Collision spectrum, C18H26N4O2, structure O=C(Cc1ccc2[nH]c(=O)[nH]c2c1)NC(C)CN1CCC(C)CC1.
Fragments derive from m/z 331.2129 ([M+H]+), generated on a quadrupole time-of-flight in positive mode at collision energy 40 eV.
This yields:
100.1125 72 C6H14N+
140.1440 149 C9H18N+
147.0558 999 C8H7N2O+
174.0672 104 C9H8N3O+
232.1086 894 C12H14N3O2+
CCS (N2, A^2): 186.7
